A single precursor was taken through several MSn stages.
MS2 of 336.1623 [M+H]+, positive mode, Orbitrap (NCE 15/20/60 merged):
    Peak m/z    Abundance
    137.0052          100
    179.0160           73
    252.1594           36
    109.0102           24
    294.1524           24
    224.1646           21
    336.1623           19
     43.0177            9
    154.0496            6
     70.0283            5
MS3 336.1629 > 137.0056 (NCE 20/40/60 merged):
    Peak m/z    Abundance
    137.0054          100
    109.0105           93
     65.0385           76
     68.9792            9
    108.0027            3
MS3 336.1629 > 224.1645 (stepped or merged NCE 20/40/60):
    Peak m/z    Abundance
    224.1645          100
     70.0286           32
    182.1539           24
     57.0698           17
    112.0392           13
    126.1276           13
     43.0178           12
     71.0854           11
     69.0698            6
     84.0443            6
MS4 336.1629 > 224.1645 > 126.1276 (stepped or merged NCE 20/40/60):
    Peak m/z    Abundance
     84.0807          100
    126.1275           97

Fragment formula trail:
C18H26NO3S+ -(C11H21NO2)-> C7H5OS+
C18H26NO3S+ -(C5H4OS)-> C13H22NO2+ -(C5H6O2)-> C8H16N+
1. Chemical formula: C18H25NO3S
2. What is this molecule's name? 4-acetyl-1-(2-ethylhexyl)-3-hydroxy-5-(2-thienyl)-1,5-dihydro-2H-pyrrol-2-one
3. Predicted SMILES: CCCCC(CC)CN1C(=O)C(O)=C(C(C)=O)C1c1cccs1
